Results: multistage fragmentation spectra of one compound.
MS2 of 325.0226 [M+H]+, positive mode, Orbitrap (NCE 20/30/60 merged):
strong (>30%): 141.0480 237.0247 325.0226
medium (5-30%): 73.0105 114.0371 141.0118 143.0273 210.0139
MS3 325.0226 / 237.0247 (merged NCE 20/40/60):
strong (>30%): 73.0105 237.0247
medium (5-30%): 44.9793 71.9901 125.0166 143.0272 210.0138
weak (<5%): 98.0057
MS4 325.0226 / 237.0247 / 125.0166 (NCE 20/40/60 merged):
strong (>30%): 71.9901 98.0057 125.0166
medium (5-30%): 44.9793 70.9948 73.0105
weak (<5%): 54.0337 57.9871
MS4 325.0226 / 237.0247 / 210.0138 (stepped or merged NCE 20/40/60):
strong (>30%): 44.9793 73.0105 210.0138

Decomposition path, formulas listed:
C14H14ClN2OS2+, minus C3H4OS gives C11H10ClN2S+, minus C6H5Cl gives C5H5N2S+
C14H14ClN2OS2+, minus C3H4OS gives C11H10ClN2S+, minus CHN gives C10H9ClNS+
Composition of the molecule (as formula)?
C14H13ClN2OS2
SMILES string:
Cc1cnc(N2C(=O)C(C)SC2c2ccc(Cl)cc2)s1
